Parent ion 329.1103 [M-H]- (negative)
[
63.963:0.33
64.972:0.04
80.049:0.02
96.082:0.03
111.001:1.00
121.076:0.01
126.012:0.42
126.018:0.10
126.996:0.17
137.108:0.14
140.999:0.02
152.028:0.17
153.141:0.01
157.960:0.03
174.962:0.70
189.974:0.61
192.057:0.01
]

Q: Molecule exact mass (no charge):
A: 330.1169
Q: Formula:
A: C15H23ClN2O2S
Q: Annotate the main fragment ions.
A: 189.974 C6H5ClNO2S-; 174.962 C6H4ClO2S-; 137.108 C8H13N2-; 111.001 C6H4Cl-; 63.963 O2S-
Q: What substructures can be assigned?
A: secondary amine; sulfonamide; benzene ring; piperidine; aryl chloride
Q: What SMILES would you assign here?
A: CC1(C)CC(NS(=O)(=O)c2ccc(Cl)cc2)CC(C)(C)N1
Q: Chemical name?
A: 4-chloro-N-(2,2,6,6-tetramethylpiperidin-4-yl)benzene-1-sulfonamide
Q: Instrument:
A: Bruker timsTOF Pro 2
Q: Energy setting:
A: 60 eV
Q: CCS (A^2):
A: 178.2
